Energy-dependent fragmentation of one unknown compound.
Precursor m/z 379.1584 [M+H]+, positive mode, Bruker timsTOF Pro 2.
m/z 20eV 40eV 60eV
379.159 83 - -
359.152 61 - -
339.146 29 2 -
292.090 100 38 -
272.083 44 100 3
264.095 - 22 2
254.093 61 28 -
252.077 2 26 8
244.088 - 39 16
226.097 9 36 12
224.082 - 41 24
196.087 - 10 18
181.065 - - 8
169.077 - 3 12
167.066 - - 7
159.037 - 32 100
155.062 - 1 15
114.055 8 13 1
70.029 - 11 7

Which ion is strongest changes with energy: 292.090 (C14H12F2N3O2+) at the low end, 159.037 (C6H5F2N2O+) at the high end.
Question: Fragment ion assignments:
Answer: 359.152 C18H20FN4O3+; 339.146 C18H19N4O3+; 292.090 C14H12F2N3O2+; 272.083 C14H11FN3O2+; 264.095 C13H12F2N3O+; 254.093 C14H12N3O2+; 252.077 C14H10N3O2+; 244.088 C13H11FN3O+
Question: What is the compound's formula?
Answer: C18H20F2N4O3
Question: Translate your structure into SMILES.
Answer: Cc1ccc(NC(=O)c2cn(C)nc2C(F)F)cc1C(=O)N1CCOCC1
